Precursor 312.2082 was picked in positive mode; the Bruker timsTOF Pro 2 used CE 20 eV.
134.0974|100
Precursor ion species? [M+H]+. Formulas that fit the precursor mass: C18H30ClNO (-2.1 ppm), C19H25N3O (+3.7 ppm), C14H31FNO3P (-5.3 ppm); 14 CHNOPSFCl formulas within 10 ppm. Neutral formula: C19H25N3O. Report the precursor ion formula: C19H26N3O+. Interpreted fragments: 134.0974 C9H12N+. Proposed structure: CNC(=O)c1ccc(CN(C)Cc2ccccc2N(C)C)cc1.
